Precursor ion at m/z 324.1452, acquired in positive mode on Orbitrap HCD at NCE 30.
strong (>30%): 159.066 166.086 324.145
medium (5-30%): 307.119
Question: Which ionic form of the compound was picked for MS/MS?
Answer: [M+H]+
Question: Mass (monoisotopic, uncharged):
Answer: 323.1382
Question: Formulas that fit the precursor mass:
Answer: C9H18F5N5O2 (-0.4 ppm), C17H17N5O2 (-0.9 ppm), C9H21N7O4S (+1.1 ppm); 17 CHNOPSFCl formulas within 5 ppm
Question: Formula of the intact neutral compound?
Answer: C17H17N5O2
Question: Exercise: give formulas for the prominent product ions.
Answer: 307.119 C17H15N4O2+, 159.066 C8H7N4+
Question: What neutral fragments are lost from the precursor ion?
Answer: H3N (ammonia) to 307.119
Question: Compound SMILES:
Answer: c1c(C2N=C(N)Nc3nc4ccccc4n32)ccc(O)c1OCC
